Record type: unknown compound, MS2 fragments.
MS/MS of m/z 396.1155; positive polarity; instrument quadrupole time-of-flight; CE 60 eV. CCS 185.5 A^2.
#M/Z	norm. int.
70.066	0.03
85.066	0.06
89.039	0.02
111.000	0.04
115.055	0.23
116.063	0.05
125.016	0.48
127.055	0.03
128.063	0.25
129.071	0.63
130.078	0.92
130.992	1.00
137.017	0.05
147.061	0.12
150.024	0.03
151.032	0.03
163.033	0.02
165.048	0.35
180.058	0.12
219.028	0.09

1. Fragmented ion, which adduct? [M+H]+
2. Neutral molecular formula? C18H22ClN3O3S
3. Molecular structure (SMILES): O=S(=O)(c1cnn(C2CCOCC2)c1)N1CCCC1c1cccc(Cl)c1
